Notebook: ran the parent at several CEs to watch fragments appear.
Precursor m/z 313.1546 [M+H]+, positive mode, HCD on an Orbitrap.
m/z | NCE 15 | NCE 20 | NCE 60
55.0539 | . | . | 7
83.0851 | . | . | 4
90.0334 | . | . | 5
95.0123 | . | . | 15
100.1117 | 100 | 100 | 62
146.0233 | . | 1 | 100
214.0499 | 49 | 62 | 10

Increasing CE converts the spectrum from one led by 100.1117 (C6H14N+) to one led by 146.0233 (C8H4NO2+).
Formula: C18H20N2O3
Name: N-{2-[(3-methylpiperidin-1-yl)carbonyl]phenyl}furan-2-carboxamide
Smiles: CC1CCCN(C(=O)c2ccccc2NC(=O)c2ccco2)C1
